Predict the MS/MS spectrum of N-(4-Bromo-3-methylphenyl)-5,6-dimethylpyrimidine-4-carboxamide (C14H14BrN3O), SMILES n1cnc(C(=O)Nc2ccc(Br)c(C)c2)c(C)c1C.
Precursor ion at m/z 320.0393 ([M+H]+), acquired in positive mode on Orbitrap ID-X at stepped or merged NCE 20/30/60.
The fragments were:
**dominant, >30%** 66.0336	107.0600	302.0291	320.0392
**intermediate, 5-30%** 53.0384	80.0492	135.0551
